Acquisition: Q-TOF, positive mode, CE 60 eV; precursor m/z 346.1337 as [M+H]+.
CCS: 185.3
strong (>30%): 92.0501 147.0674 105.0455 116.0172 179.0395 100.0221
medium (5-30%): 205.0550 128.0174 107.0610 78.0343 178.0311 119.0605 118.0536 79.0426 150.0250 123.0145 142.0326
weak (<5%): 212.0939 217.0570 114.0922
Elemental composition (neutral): C16H19N5O2S
Structure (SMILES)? O=C1C(Sc2n[nH]c(-c3ccccn3)n2)CCN1C1CCOCC1
